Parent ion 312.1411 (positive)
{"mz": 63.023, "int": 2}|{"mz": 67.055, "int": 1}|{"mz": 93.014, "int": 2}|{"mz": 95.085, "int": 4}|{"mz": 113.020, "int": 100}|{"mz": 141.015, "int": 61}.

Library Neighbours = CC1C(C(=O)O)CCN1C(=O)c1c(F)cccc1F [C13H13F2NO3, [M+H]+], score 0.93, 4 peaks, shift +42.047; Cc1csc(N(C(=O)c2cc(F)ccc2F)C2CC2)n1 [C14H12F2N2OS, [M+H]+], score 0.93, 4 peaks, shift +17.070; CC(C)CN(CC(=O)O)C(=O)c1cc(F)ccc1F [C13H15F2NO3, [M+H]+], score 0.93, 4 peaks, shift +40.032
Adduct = [M+H]+
Candidate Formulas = C11H25N3O3S2 (+0.3 ppm), C16H19F2NO3 (+1.7 ppm), C11H23ClFN5S (-2.7 ppm), C11H20ClF2N5O (+4.4 ppm), C14H16F3N5 (-6.3 ppm); 30 CHNOPSFCl formulas within 10 ppm
Formula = C16H19F2NO3
Fragments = 141.015 C7H3F2O+; 113.020 C6H3F2+; 95.085 C7H11+
Smiles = C1(C)CCC(NC(=O)c2ccc(F)c(F)c2)(C(=O)OC)CC1
Instrument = Bruker timsTOF Pro 2
Collision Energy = 60 eV
Ccs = 168.1
